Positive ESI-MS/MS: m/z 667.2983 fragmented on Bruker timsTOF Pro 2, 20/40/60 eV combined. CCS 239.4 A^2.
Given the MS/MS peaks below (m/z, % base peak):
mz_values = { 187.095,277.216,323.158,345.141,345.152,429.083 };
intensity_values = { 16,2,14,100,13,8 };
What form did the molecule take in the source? [2M+Na]+. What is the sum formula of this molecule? C17H18N6O. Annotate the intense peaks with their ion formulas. 187.095 C8H12N4Na+. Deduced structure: Nc1ccc(C2CCCN2C(=O)Cn2ncc3ccccc32)nn1. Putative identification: 1-[2-(6-aminopyridazin-3-yl)pyrrolidin-1-yl]-2-(1H-indazol-1-yl)ethan-1-one.
